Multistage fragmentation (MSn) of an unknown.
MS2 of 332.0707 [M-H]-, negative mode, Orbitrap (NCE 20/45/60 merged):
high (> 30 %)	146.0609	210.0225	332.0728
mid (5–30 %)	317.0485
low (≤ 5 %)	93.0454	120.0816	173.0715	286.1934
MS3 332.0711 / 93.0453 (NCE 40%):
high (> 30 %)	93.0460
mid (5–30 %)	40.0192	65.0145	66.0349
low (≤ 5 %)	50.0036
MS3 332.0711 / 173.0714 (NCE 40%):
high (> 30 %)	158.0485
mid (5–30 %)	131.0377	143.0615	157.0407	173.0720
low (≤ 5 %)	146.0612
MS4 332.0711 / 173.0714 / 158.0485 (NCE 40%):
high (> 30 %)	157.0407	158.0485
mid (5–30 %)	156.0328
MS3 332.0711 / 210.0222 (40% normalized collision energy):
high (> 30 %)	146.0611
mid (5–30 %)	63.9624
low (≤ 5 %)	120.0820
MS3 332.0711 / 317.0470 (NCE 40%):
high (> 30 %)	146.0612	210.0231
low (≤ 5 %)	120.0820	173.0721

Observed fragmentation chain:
C15H14N3O4S-, minus C10H9NO4S gives C5H5N2-
C15H14N3O4S-, minus C6H6N2O gives C9H8NO3S-
C15H14N3O4S-, minus CH3 gives C14H11N3O4S-
Formula: C15H15N3O4S
Smiles: c1c(S(=O)(=O)Nc2ccc(OC)nc2)ccc2c1CC(=O)N2C
